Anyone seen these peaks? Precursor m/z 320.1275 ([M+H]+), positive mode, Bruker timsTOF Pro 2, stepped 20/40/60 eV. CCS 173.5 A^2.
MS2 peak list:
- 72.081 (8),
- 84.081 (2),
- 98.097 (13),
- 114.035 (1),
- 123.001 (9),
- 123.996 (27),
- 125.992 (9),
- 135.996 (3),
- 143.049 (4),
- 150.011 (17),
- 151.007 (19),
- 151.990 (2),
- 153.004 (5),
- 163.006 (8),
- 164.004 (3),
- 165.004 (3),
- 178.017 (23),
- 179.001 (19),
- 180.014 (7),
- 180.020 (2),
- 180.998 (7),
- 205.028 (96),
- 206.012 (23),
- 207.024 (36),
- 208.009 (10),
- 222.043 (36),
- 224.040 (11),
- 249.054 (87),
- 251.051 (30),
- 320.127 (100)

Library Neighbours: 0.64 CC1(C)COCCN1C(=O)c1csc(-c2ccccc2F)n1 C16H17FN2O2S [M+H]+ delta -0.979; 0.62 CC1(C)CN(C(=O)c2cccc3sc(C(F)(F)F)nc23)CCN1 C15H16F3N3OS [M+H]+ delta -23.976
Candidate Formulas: C15H18ClN5O (+0.7 ppm), C13H22NO6P (+5.5 ppm), C11H22N5O2PS (-9.3 ppm); 52 CHNOPSFCl formulas within 10 ppm
Formula: C15H18ClN5O
Rdbe: 9
Smiles: c1(C(=O)NCCN2CCCC2)cc(Cl)ccc1-n1cncn1
